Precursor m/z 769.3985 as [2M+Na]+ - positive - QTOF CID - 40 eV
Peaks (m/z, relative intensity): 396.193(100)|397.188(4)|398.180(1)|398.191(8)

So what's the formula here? C17H31N3O4S
